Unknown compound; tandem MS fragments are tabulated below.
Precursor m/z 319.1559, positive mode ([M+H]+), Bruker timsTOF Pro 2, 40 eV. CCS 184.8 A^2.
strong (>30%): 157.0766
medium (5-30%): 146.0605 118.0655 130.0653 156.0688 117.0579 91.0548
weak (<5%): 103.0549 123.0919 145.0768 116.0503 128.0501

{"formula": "C19H18N4O", "smiles": "c1cnc(CNC(=O)C2CC2c2cccnc2)n1-c1ccccc1"}
